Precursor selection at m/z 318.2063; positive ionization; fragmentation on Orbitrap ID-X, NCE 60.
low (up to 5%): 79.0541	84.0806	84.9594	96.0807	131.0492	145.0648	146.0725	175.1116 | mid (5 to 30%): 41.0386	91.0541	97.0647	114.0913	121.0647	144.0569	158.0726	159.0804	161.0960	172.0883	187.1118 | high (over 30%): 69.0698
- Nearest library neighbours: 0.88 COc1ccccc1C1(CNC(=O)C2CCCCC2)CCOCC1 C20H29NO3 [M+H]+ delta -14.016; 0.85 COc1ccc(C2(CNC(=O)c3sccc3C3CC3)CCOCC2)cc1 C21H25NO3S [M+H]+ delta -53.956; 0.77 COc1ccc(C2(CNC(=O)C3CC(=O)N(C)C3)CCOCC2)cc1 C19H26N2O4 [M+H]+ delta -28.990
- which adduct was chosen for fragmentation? [M+H]+
- State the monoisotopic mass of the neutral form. 317.1991
- What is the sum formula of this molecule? C19H27NO3
- Peak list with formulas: 121.0647 C8H9O+; 114.0913 C6H12NO+; 69.0698 C5H9+
- Molecular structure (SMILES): COc1ccccc1C1(CNC(=O)C2CCCC2)CCOCC1
